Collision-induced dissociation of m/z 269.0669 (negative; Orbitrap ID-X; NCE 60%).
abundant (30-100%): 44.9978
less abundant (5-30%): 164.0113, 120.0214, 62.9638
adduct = [M+HCOO]-
neutral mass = 224.0685
formula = C11H12O5
fragments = 164.0113 C8H4O4-, 120.0214 C7H4O2-, 44.9978 CHO2-
groups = lactone; phenol; alcohol; methoxy; benzene ring
smiles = COc1cc(O)c2c(c1)C(O)C(C)OC2=O
